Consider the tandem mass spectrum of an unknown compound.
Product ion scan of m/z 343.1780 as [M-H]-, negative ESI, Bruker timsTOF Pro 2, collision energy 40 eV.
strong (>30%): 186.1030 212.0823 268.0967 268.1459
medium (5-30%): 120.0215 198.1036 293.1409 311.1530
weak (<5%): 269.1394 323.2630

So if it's [M-H]-, the molecule itself is 343.1780 + 1.0073 = 344.1853 Da.
Considering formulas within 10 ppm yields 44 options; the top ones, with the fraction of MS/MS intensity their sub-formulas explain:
C18H24N4O3 +1.3 ppm, 98%
C10H28N6O5S +3.2 ppm, 97%
C12H25N8O2P +4.3 ppm, 96%
C11H21FN10O2 +5.7 ppm, 98%
C14H20N10O +9.1 ppm, 93%
Equal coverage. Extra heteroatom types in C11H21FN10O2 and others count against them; C18H24N4O3 stands (+1.3 ppm, RDBE 9).
Reading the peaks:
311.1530 C17H19N4O2-, loss of methanol (CH4O)
268.1459 C16H18N3O-, loss of C2H5NO2
212.0823 C12H10N3O-, loss of C6H13NO2
198.1036 C12H12N3-, loss of C6H11NO3
186.1030 C11H12N3-, loss of C7H11NO3
Verdict: methyl N-(1-{[3-(3,5-dimethylphenyl)-1H-pyrazol-5-yl]carbamoyl}-2-methylpropyl)carbamate, formula C18H24N4O3, SMILES COC(=O)NC(C(=O)Nc1cc(-c2cc(C)cc(C)c2)n[nH]1)C(C)C.
